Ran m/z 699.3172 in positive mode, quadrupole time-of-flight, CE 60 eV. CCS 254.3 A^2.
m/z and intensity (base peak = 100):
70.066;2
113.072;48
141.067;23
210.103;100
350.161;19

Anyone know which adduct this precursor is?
[2M+H]+
Elemental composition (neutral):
C19H19N5O2
Product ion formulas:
350.161 C19H20N5O2+; 210.103 C13H12N3+; 141.067 C6H9N2O2+; 113.072 C5H9N2O+
Translate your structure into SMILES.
O=C(CN1CCCNC1=O)Nc1cccc(-c2nc3ccccc3[nH]2)c1
